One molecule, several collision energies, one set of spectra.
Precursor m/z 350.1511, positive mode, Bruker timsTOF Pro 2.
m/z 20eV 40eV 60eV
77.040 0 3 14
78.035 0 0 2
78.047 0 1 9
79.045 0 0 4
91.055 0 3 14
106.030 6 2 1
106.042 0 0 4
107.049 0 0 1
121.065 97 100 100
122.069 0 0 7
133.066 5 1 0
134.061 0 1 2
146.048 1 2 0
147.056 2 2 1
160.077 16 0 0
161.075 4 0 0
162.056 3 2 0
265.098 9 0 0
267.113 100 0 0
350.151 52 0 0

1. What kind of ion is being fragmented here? [M+H]+
2. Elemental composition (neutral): C20H19N3O3
3. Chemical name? N-cyclopropyl-N-[(4-methoxyphenyl)methyl]-5-(pyridin-3-yl)-1,2-oxazole-3-carboxamide
4. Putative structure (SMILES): COc1ccc(CN(C(=O)c2cc(-c3cccnc3)on2)C2CC2)cc1
